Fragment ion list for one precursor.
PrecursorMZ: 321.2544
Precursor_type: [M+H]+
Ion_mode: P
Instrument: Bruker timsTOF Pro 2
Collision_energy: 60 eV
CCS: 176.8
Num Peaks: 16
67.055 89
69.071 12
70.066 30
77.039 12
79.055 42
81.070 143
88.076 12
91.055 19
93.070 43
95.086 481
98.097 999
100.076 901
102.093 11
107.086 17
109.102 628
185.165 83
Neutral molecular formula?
C19H32N2O2
Connectivity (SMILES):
C(C(=O)N1CCCC(CN2CCOCC2)C1)C1CC2CCC1C2
